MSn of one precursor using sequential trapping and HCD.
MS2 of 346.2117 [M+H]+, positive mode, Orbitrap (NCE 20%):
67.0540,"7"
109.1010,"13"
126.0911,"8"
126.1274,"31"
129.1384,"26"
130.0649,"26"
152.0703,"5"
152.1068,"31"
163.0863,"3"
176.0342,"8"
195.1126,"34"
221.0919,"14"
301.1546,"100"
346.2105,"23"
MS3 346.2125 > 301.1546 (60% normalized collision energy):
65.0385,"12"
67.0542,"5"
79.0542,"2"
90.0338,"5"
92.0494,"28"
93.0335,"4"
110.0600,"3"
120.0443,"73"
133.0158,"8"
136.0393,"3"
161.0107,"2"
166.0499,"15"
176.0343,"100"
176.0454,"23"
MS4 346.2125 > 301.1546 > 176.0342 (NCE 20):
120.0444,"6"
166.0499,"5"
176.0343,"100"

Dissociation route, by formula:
C19H28N3O3+ -(C2H7N)-> C17H21N2O3+ -(C8H15N)-> C9H6NO3+
formula: C19H27N3O3
smiles: COc1ccc(C(=O)N(C)C)cc1NC(=O)N1CCCC1C1CCC1
